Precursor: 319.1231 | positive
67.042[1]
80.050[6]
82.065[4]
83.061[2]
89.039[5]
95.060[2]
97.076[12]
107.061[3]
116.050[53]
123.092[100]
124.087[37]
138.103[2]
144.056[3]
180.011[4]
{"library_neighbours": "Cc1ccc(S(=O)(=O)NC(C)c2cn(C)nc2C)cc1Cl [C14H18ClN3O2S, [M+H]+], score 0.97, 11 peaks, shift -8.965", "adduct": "[M+H]+", "formula": "C15H18N4O2S", "fragments": "180.011 C8H6NO2S+, 124.087 C6H10N3+, 123.092 C7H11N2+, 116.050 C8H6N+, 97.076 C5H9N2+, 89.039 C7H5+, 80.050 C5H6N+", "rdbe": "9", "smiles": "Cc1cc(C#N)ccc1S(=O)(=O)NC(C)c1cn(C)nc1C", "instrument": "Bruker timsTOF Pro 2", "collision_energy": "40 eV", "ccs": "178.4"}
